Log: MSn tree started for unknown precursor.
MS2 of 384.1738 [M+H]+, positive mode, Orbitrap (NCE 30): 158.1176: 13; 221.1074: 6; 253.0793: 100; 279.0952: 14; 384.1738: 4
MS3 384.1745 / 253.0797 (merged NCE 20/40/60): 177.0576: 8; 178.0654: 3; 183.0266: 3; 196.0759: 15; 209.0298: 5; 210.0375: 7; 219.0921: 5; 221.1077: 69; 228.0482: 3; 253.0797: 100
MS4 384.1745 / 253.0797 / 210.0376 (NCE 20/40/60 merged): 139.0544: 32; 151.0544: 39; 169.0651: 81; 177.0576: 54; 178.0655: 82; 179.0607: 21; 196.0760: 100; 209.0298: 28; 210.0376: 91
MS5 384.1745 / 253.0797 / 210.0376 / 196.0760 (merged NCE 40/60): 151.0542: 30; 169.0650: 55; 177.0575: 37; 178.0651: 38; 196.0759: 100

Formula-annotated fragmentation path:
C21H26N3O2S+, minus C6H13NO2 gives C15H13N2S+, minus C2H5N gives C13H8NS+
- MolecularFormula: C21H25N3O2S
- State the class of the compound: Dibenzothiazepines
- Enter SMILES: OCCOCCN1CCN(C2=Nc3ccccc3Sc3ccccc32)CC1
- Best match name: quetiapine
